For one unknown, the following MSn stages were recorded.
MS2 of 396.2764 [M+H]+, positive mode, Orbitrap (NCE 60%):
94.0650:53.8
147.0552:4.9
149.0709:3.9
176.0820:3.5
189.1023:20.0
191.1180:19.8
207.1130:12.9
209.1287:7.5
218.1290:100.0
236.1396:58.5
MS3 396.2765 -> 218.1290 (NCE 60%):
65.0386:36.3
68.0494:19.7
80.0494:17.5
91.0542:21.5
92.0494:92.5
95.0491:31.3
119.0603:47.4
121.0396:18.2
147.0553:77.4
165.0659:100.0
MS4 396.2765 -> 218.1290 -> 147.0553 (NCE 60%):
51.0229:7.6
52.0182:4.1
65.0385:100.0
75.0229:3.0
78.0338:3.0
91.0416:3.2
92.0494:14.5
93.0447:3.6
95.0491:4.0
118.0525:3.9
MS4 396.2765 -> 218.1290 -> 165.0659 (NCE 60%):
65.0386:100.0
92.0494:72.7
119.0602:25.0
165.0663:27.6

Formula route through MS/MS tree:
C23H34N5O+ -(C11H18N2)-> C12H16N3O+ -(C4H9N)-> C8H7N2O+
Question: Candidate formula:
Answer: C23H33N5O
Question: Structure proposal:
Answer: CCCn1nc(C(=O)N2CCCCC2)c2c1CCC(NCCc1ccncc1)C2
